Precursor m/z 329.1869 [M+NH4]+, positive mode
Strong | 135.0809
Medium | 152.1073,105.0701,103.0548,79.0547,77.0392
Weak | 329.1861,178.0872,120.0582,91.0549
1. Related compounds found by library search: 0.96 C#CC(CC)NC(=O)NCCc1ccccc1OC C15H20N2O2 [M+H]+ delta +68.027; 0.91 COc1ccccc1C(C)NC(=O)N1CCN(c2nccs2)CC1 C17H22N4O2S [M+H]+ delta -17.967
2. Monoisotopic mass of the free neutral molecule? 311.1521
3. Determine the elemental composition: C19H21NO3
4. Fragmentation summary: 152.1073 C9H14NO+; 135.0809 C9H11O+; 105.0701 C8H9+; 103.0548 C8H7+; 79.0547 C6H7+
5. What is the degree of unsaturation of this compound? 10
6. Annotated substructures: amide; phenol; benzene ring
7. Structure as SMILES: Cc1ccc(CC(=O)NC2CCCOc3ccccc32)cc1O
8. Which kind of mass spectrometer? Bruker timsTOF Pro 2
9. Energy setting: 20/40/60 eV combined
10. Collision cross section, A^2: 173.5
